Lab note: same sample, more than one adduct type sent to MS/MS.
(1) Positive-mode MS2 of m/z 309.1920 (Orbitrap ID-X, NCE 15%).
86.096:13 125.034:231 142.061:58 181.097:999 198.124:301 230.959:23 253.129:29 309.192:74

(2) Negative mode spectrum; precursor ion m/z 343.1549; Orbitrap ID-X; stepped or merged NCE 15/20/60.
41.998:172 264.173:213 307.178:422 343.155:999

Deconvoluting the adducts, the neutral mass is 308.1847 from 309.1920 as [M+H]+, 308.1855 from 343.1549 as [M+Cl]-.
Formula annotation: C15H24N4O3. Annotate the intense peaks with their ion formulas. from the [M+Cl]- precursor, 307.178 C15H23N4O3-; 41.998 CNO-. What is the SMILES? CC(C)(C)n1cc(CNC(=O)NCC2CCC2)c(=O)[nH]c1=O.
